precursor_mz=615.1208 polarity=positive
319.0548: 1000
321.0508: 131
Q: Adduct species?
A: [2M+Na]+
Q: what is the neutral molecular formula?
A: C13H16N2O2S2
Q: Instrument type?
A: Bruker timsTOF Pro 2
Q: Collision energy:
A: stepped 20/40/60 eV
Q: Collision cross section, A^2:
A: 222.2
